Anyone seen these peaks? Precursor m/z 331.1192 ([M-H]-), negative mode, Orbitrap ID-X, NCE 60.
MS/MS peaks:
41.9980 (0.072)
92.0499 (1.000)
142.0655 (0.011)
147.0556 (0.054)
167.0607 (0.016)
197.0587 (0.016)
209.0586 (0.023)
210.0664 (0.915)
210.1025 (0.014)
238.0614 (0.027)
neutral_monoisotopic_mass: 332.1273. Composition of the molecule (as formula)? C19H16N4O2. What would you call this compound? 2-{8-METHYL-3-OXO-2H,3H,5H-PYRAZOLO[4,3-C]QUINOLIN-2-YL}-N-PHENYLACETAMIDE. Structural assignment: Cc1ccc2ncc3c(=O)n(CC(=O)Nc4ccccc4)[nH]c3c2c1.
